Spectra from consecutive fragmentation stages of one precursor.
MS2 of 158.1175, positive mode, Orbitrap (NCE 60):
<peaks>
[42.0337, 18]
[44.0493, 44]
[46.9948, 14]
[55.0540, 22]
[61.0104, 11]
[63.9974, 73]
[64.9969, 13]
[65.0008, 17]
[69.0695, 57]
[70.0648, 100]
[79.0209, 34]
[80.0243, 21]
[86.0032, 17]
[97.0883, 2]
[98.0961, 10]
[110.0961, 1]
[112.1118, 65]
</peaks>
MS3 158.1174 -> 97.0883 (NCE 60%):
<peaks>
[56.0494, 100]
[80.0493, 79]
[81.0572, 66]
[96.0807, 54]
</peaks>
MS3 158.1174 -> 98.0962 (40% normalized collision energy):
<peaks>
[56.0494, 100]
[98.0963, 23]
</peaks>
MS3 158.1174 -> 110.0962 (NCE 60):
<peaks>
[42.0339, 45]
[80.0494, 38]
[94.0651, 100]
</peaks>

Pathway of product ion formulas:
C8H16NO2+ -(C2H5O2)-> C6H11N+
C8H16NO2+ -(C2H4O2)-> C6H12N+
C8H16NO2+ -(CH4O2)-> C7H12N+
{"adduct": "[M+H]+", "formula": "C8H15NO2", "smiles": "CC1CCN(CC(=O)O)CC1"}
